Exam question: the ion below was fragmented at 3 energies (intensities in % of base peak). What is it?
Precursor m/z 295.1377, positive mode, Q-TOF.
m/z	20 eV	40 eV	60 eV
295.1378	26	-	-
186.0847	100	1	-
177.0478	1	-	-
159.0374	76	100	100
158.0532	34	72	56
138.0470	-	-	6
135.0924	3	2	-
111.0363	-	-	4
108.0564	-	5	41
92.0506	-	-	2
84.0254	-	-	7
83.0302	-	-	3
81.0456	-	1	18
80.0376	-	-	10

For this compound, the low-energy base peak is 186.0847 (C8H10F2N3+) and the high-energy base peak is 159.0374 (C6H5F2N2O+).
Which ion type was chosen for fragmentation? [M+H]+. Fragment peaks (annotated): 186.0847 C8H10F2N3+, 159.0374 C6H5F2N2O+, 158.0532 C6H6F2N3+. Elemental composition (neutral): C14H16F2N4O. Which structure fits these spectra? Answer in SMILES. CCN(C(=O)c1cc(C(F)F)n(C)n1)c1ncccc1C.
